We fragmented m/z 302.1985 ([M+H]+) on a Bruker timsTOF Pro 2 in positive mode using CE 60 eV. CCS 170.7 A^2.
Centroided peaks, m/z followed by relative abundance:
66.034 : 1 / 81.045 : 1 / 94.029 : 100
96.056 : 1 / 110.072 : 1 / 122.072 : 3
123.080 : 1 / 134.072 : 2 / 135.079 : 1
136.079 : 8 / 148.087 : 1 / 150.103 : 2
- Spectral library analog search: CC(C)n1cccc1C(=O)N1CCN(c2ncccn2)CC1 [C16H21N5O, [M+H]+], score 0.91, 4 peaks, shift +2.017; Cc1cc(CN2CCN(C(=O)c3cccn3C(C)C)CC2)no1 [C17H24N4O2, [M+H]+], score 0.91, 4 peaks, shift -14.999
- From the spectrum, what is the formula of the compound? C16H23N5O
- Identify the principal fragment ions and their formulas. 122.072 C6H8N3+, 94.029 C5H4NO+
- Predicted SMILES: Cc1nc(C2CCCCN2C(=O)c2cccn2C(C)C)n[nH]1
